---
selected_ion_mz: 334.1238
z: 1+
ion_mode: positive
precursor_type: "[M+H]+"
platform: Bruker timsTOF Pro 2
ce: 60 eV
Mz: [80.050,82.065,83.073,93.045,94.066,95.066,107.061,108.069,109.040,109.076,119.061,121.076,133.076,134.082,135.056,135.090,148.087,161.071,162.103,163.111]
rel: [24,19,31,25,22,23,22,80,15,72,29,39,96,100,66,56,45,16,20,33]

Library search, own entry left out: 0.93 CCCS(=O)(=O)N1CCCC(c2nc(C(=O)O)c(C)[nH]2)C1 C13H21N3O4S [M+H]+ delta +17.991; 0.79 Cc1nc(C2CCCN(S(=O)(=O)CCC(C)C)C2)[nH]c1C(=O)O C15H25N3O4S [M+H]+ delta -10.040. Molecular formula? C13H20FN3O4S. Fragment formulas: 133.076 C8H9N2+, 109.076 C6H9N2+, 108.069 C6H8N2+. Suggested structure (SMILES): Cc1nc(C2CCCN(S(=O)(=O)CCCF)C2)[nH]c1C(=O)O.
